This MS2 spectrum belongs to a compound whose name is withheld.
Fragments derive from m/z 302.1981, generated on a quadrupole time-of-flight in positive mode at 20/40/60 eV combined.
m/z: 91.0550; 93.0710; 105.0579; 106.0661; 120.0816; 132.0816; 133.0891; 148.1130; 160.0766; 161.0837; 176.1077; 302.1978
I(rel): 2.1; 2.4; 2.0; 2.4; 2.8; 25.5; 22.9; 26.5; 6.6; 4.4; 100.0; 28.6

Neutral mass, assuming [M+H]+: 302.1981 - 1.0073 = 301.1908 Da.
10 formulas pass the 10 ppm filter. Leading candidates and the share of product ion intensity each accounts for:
C16H23N5O +1.9 ppm, 100%
C13H24FN5O2 -1.9 ppm, 31%
C14H28N3O2P -3.6 ppm, 33%
Consensus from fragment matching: C16H23N5O (+1.9 ppm error, RDBE 8).
Fragments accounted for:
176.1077 C11H14NO+, loss of C5H10N4
160.0766 C10H10NO+, loss of C6H14N4
148.1130 C10H14N+, loss of C6H10N4O
133.0891 C9H11N+, loss of C7H13N4O
132.0816 C9H10N+, loss of C7H14N4O
Fragment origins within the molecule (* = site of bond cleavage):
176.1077 *C(=O)c1ccc(C(C)C)nc1CC
148.1130 *c1ccc(C(C)C)nc1CC
Annotated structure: 2-ethyl-N-methyl-N-[(4-methyl-4H-1,2,4-triazol-3-yl)methyl]-6-(propan-2-yl)pyridine-3-carboxamide (C16H23N5O), N(C)(Cc1nncn1C)C(=O)c1ccc(C(C)C)nc1CC
